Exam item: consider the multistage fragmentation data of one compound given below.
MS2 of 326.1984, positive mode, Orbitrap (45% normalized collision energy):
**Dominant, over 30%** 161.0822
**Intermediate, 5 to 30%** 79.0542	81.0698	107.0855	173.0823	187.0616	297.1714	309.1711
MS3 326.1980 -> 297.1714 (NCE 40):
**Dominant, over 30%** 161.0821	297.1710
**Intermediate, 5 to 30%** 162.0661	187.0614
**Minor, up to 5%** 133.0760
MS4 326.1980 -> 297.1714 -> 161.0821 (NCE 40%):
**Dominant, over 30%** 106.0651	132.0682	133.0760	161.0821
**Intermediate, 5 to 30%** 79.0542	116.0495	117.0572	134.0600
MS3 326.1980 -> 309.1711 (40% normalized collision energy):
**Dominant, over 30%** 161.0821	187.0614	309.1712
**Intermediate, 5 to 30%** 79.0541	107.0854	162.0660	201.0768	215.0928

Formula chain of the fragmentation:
C18H24N5O+ -(CH3N)-> C17H21N4O+ -(C9H12O)-> C8H9N4+
C18H24N5O+ -(H3N)-> C18H21N4O+
Which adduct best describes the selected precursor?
[M+H]+
What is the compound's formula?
C18H23N5O
Top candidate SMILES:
O=C(CC1CNC2CCCCC12)Nc1cncc(-c2ccn[nH]2)c1
Putative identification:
2-(octahydro-1H-indol-3-yl)-N-[5-(1H-pyrazol-3-yl)pyridin-3-yl]acetamide
